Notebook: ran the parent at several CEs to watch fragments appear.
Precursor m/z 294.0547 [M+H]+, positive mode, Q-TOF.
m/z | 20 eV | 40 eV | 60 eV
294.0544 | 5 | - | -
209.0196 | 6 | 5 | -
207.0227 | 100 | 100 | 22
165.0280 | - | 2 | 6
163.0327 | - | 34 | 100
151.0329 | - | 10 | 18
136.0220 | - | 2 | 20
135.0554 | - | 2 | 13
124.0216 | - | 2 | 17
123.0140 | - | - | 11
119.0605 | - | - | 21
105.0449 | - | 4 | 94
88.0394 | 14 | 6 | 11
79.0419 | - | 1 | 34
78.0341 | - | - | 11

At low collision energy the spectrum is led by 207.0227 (C9H7N2O2S+); at high energy, 163.0327 (C8H7N2S+) takes over.
{"fragments": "207.0227 C9H7N2O2S+, 163.0327 C8H7N2S+, 88.0394 C3H6NO2+, 79.0419 C5H5N+, 78.0341 C5H4N+", "formula": "C12H11N3O4S", "smiles": "NC(=O)OCCOC(=O)c1cnc(-c2ccncc2)s1"}
